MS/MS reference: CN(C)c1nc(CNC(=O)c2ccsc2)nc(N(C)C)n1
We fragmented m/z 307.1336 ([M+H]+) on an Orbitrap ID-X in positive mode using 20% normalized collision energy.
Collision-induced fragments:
INTENSE (above 30% of base peak) at m/z 307.133 [C13H19N6OS+].
MODERATE (5-30%) at m/z 98.071 / 210.068 / 289.123 [C13H17N6S+].
FAINT (below 5%) at m/z 110.071 / 110.990 [C5H3OS+] / 168.021.
